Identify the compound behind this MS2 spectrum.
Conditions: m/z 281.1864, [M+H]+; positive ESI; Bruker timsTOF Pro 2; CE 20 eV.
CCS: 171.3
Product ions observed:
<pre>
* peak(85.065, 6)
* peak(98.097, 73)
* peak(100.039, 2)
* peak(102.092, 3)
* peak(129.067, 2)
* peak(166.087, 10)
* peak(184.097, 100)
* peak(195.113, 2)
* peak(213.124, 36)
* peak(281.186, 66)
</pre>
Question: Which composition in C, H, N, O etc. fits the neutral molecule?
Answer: C15H24N2O3
Question: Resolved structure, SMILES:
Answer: O=C(NCC1CCCO1)C1CC(=O)N(C2CCCC2)C1
